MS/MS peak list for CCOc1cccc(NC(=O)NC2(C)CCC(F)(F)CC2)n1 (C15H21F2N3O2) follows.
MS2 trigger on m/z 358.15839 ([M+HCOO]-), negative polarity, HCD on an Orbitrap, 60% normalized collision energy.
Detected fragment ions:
# Faint [up to 5%]
66.03439 [C4H4N-]
# Moderate [5 to 30%]
137.07144 [C7H9N2O-] / 108.03239 [C5H4N2O-]
# Intense [over 30%]
109.04021 [C5H5N2O-] / 44.99771
